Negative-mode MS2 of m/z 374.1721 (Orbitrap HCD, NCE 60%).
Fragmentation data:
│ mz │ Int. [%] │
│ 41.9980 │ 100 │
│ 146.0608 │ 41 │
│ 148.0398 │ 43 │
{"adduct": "[M-H]-", "formula": "C19H25N3O5", "groups": "amide, lactam, methoxy, benzene ring", "smiles": "COc1cccc(C(=O)NCC(=O)NC2CCC(=O)NC2C2CCCO2)c1"}
